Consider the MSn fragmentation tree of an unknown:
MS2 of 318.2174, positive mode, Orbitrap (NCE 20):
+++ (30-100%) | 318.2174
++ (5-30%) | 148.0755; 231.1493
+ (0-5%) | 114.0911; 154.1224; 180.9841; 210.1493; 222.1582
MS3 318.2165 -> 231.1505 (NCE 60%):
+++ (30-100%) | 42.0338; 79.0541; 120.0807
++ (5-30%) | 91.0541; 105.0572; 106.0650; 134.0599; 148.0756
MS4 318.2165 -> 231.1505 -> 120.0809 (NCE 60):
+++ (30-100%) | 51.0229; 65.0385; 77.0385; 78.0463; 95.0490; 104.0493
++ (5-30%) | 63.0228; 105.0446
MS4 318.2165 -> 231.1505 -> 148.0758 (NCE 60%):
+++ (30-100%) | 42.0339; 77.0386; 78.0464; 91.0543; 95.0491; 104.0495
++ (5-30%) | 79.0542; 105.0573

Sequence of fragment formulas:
C18H28N3O2+ -(C4H9NO)-> C14H19N2O+ -(C6H9NO)-> C8H10N+
C18H28N3O2+ -(C4H9NO)-> C14H19N2O+ -(C5H9N)-> C9H10NO+
Adduct: [M+H]+
Formula: C18H27N3O2
Smiles: CN(C)c1cccc(C(=O)NCC2(N3CCOCC3)CCC2)c1
